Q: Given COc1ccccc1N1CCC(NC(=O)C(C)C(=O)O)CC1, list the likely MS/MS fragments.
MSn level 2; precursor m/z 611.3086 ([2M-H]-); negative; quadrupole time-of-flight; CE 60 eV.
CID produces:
# BIG PEAKS (over 30%)
126.092; 261.162
# MID-SIZE PEAKS (5 to 30%)
72.046
# SMALL PEAKS (up to 5%)
71.051; 85.066; 86.061; 108.083; 174.092; 191.120; 243.151
CCS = 246.4
